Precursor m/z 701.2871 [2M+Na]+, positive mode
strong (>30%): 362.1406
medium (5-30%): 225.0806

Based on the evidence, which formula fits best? C18H18FN5O. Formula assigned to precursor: C36H36F2N10NaO2+. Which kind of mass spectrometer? Bruker timsTOF Pro 2. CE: stepped 20/40/60 eV. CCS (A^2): 266.3.
